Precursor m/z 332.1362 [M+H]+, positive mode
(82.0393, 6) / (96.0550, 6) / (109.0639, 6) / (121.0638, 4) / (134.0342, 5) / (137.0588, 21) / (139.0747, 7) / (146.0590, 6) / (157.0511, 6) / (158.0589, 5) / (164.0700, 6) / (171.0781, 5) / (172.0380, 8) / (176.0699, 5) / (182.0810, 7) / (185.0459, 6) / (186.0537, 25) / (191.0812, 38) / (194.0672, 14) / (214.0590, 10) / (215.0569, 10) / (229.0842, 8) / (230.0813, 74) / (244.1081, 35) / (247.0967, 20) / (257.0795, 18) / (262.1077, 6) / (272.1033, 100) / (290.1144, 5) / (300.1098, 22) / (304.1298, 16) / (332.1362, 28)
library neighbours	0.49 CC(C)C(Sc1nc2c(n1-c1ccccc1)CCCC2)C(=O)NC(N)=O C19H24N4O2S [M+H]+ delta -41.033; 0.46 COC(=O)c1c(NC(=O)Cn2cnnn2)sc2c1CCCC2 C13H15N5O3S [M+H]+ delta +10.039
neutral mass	331.1281
candidate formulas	C11H24F2N3O2PS (-1.7 ppm), C12H24ClF2N3OS (-2.2 ppm), C15H17N5O4 (+2.6 ppm), C13H25ClF2NO2P (+2.9 ppm), C9H19F2N5O6 (-4.3 ppm); 25 CHNOPSFCl formulas within 5 ppm
formula	C15H17N5O4
neutral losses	CH4O (methanol) to 300.1098
rdbe	10
groups	ester, methoxy, benzene ring
smiles	O(C)c1ccc(C2C(C(=O)OC)=C(C)Nc3nnnn32)c(OC)c1
instrument	Orbitrap ID-X
collision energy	merged NCE 15/20/60
